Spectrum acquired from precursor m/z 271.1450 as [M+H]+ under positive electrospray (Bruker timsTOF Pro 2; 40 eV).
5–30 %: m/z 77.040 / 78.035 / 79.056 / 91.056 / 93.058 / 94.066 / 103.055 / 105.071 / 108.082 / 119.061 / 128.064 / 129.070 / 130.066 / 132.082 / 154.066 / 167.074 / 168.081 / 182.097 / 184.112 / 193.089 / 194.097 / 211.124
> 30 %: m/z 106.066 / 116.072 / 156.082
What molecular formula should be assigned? C16H18N2O2
Deduced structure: COCC(=O)N1CCn2cccc2C1c1ccccc1
Identified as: 2-methoxy-1-{1-phenyl-1H,2H,3H,4H-pyrrolo[1,2-a]pyrazin-2-yl}ethan-1-one
